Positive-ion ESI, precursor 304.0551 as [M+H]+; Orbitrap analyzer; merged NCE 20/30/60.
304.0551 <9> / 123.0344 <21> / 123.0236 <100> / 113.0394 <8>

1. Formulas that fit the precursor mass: C14H10FN3O2S (+0.2 ppm), C9H5F4N7O (-4.4 ppm), C7H13ClF2N5O2P (+4.9 ppm); 27 CHNOPSFCl formulas within 5 ppm
2. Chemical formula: C14H10FN3O2S
3. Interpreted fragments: 123.0236 C7H4FO+
4. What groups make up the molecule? amide; benzene ring; thiophene; aryl fluoride
5. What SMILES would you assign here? O=C(Nc1nnc(Cc2cccs2)o1)c1ccc(F)cc1
